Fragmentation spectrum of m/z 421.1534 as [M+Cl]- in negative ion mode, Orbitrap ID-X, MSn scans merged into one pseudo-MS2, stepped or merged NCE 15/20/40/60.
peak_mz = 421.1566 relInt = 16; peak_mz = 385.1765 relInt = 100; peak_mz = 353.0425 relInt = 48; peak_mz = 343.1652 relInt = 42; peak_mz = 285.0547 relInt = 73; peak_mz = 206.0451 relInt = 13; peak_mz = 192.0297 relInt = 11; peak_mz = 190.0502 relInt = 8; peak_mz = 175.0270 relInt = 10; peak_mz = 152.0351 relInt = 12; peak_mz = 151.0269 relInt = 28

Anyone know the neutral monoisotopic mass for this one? 386.1842
Elemental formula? C21H26N2O5
Assigned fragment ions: 385.1765 C21H25N2O5-; 343.1652 C19H23N2O4-; 206.0451 C10H8NO4-
Assigned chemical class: Organoheterocyclic compounds > Benzoxazines > Benzoxazinones
Enter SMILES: COc1ccc(CC(C)(C)NCC(O)c2cc(O)cc3c2OCC(=O)N3)cc1
What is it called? Olodaterol
